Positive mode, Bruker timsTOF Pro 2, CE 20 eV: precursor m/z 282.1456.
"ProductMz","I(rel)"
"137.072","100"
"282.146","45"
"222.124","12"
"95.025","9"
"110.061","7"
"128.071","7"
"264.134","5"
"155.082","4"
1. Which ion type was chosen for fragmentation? [M+H]+
2. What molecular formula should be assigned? C13H19N3O4
3. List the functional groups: carboxylic acid; amide; morpholine; pyrazole
4. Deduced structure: CC(C)n1ccc(C(=O)N2CCOC(CC(=O)O)C2)n1
